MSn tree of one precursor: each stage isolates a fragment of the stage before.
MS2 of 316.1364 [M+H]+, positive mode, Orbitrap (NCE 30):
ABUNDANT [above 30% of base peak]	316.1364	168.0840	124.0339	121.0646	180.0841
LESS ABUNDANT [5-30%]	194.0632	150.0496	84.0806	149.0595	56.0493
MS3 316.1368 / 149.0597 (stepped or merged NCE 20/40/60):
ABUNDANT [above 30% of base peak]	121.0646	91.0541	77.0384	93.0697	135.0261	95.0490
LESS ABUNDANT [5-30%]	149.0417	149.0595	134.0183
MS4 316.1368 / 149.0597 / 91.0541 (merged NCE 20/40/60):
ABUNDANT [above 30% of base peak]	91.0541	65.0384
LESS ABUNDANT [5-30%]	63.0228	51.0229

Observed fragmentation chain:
C18H22NO2S+, minus C9H13NS gives C9H9O2+, minus C2H2O2 gives C7H7+
Which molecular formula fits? C18H21NO2S
Structure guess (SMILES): Cc1ccccc1OCC(=O)N1CCC(c2ccsc2)CC1
